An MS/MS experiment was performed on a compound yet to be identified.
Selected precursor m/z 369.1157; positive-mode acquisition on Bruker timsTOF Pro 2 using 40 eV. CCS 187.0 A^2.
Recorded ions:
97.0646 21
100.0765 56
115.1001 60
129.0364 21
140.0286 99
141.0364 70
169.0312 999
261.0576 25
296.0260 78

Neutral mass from [M+H]+: 369.1157 - 1.0073 = 368.1084 Da.
Formula: C16H21ClN4O2S, +2.8 ppm, RDBE 8 (one of 127 candidates at 10 ppm).
Key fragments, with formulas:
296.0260 C12H11ClN3O2S+, loss of diethylamine (C4H11N)
140.0286 C5H6N3S+, loss of C11H16ClNO2
100.0765 C5H10NO+, loss of C11H12ClN3OS
Suggested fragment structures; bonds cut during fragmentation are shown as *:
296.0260 *C(=O)CSc1nnc(COc2ccccc2Cl)n1C
140.0286 *CSc1nnc(C*)n1C
100.0765 *C(=O)N(CC)CC
So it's c1cccc(Cl)c1OCc1nnc(SCC(=O)N(CC)CC)n1C, which fits C16H21ClN4O2S.
